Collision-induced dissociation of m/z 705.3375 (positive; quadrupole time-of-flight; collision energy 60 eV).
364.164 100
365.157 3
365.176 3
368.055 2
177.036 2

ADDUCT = [2M+Na]+
NEUTRAL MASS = 341.1739
FORMULA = C19H23N3O3
PRECURSOR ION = C38H46N6NaO6+
